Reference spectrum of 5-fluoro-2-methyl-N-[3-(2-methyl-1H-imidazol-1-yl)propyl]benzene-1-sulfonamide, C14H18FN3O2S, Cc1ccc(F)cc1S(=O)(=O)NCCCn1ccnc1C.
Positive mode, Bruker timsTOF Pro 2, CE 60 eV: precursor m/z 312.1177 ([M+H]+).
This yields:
109.045:100 [C7H6F+] / 83.029:25 / 82.052:21 [C4H6N2+] / 83.060:14 [C4H7N2+] / 81.045:13 [C4H5N2+] / 95.061:7 [C5H7N2+] / 96.068:5 [C5H8N2+] / 109.076:4 [C6H9N2+] / 89.039:3 [C7H5+] / 110.084:3 [C6H10N2+] / 124.088:2
Ion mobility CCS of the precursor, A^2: 168.1
